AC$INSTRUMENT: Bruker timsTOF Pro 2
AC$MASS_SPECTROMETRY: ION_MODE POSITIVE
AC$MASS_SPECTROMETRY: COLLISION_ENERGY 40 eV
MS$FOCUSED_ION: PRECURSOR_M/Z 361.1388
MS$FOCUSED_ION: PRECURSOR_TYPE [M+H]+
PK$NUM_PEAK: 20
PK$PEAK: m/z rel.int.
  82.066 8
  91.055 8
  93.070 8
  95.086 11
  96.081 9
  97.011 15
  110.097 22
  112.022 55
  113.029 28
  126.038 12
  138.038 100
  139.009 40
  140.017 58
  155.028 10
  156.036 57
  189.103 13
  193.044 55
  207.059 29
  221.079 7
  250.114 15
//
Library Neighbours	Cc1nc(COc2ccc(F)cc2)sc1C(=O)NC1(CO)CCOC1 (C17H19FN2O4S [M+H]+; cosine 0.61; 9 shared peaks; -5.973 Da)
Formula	C19H21FN2O2S
Precursor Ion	C19H22FN2O2S+
Fragments	140.017 C6H6NOS+, 139.009 C6H5NOS+, 112.022 C5H6NS+
Rdbe	10
Groups	amide; benzene ring; thiazole; aryl fluoride
Name	N-({[1,1'-bi(cyclopropane)]-1-yl}methyl)-2-[(4-fluorophenoxy)methyl]-4-methyl-1,3-thiazole-5-carboxamide
Smiles	Cc1nc(COc2ccc(F)cc2)sc1C(=O)NCC1(C2CC2)CC1
